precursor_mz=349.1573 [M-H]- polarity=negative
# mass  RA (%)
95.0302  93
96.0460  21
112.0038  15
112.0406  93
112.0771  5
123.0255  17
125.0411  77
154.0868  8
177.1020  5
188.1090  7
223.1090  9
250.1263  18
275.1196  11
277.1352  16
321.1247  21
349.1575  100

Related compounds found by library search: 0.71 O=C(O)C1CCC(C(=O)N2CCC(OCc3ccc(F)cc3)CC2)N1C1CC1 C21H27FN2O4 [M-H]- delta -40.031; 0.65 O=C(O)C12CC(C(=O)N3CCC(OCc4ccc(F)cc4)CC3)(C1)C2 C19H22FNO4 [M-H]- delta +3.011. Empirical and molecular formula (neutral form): C18H23FN2O4. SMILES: O=C(O)C1CCC(C(=O)N2CCC(OCc3ccc(F)cc3)CC2)N1. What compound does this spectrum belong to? (2S,5R)-5-{4-[(4-fluorophenyl)methoxy]piperidine-1-carbonyl}pyrrolidine-2-carboxylic acid. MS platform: Bruker timsTOF Pro 2. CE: 40 eV. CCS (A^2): 182.5.
